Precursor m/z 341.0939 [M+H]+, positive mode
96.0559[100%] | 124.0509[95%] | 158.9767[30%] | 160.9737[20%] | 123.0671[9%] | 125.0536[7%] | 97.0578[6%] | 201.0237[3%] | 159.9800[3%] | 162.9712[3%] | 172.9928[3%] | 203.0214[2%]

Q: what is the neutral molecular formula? C15H18Cl2N4O. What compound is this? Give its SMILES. CC(C)(CNC(=O)CCc1nnc[nH]1)c1ccc(Cl)c(Cl)c1. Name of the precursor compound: N-[2-(3,4-dichlorophenyl)-2-methylpropyl]-3-(4H-1,2,4-triazol-3-yl)propanamide. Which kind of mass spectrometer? Bruker timsTOF Pro 2. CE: 40 eV. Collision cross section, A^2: 171.1.
